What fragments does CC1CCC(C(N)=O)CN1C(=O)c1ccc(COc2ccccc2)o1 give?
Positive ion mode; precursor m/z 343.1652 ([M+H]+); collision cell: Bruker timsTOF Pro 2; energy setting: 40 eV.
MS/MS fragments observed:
peak_mz           RelativeIntensity label
81.033            100               C5H5O+
81.070            6                 C6H9+
96.081            4                 C6H10N+
97.029            15                C5H5O2+
108.021           14                C6H4O2+
109.065           5                 C7H9O+
117.070           7
124.076           7                 C7H10NO+
129.070           5                 C10H9+
145.065           15                C10H9O+
173.060           20                C11H9O2+
177.091           5                 C11H13O2+
178.050           5                 C9H8NO3+
201.055           31                C12H9O3+
Ion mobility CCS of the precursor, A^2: 178.3
